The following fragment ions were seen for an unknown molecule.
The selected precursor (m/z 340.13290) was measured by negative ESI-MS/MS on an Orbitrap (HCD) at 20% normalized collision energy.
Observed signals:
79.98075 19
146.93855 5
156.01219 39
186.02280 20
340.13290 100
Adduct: [M-H]-
Formula: C15H23N3O4S
Name: Levosulpiride
Smiles: CCN1CCCC1CNC(=O)c1cc(S(N)(=O)=O)ccc1OC
